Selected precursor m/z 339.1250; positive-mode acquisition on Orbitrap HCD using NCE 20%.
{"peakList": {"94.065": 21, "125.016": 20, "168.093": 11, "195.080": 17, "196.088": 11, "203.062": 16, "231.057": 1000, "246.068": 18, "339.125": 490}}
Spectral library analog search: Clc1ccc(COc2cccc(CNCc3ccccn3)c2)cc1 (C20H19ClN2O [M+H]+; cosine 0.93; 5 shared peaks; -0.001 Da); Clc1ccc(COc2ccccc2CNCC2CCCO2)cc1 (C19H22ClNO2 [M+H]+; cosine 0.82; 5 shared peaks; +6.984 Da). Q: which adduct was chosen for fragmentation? [M+H]+. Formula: C20H19ClN2O. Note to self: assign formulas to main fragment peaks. 231.057 C14H12ClO+. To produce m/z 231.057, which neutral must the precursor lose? C6H8N2. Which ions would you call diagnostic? 125.016 = chlorobenzyl. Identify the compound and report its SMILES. Clc1ccccc1COc1cccc(CNCc2cccnc2)c1.
